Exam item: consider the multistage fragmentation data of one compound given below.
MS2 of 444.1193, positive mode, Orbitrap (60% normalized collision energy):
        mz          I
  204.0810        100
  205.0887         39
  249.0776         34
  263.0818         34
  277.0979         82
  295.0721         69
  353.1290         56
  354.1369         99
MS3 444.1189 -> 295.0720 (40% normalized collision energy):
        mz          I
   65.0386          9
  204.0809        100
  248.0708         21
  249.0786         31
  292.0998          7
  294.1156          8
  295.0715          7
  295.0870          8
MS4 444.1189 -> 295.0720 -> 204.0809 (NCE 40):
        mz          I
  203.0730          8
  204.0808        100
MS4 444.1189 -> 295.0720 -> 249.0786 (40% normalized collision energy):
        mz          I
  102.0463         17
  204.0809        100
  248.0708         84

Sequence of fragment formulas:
C24H18N3O6+ -(C8H7NO2)-> C16H11N2O4+ -(NO2)-> C16H11NO2+
Question: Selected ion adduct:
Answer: [M+H]+
Question: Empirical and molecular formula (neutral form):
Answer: C24H17N3O6
Question: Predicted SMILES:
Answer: COc1ccc2nc(C=Cc3cccc([N+](=O)[O-])c3)n(-c3ccc(C(=O)O)cc3)c(=O)c2c1
Question: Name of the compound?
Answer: QNZ46
